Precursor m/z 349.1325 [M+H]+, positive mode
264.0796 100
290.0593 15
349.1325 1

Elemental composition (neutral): C16H20N4O3S
So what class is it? Organoheterocyclic compounds > Pyridines and derivatives > Pyridinesulfonamides
Top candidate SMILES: Cc1cccc(Nc2ccncc2S(=O)(=O)NC(=O)NC(C)C)c1
Name: Torasemide
Instrument: Orbitrap ID-X
Which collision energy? 20% (normalized)
